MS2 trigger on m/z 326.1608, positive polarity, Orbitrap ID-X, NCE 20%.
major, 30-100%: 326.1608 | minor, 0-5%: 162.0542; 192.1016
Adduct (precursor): [M+H]+. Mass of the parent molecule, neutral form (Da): 325.1539. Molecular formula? C17H19N5O2. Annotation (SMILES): c1cc2nnc(C)n2nc1N1CCc2cc(OC)c(OC)cc2C1.
